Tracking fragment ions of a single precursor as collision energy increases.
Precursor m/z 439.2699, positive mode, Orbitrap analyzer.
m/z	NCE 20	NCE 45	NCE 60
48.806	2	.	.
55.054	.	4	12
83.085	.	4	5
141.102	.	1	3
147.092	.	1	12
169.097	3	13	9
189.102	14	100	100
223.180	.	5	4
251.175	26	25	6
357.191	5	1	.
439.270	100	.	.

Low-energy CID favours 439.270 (C25H35N4O3+), whereas high-energy CID favours 189.102 (C11H13N2O+).
1. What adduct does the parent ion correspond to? [M+H]+
2. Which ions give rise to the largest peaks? 251.175 C14H23N2O2+, 189.102 C11H13N2O+, 169.097 C8H13N2O2+, 147.092 C9H11N2+, 55.054 C4H7+
3. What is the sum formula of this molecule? C25H34N4O3
4. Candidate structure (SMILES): CC(=O)N1CCc2cc(N3CC(C(=O)N4CCN(C5CCCCC5)CC4)CC3=O)ccc21
5. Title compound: 1-(1-ACETYL-2,3-DIHYDRO-1H-INDOL-5-YL)-4-(4-CYCLOHEXYLPIPERAZINE-1-CARBONYL)PYRROLIDIN-2-ONE
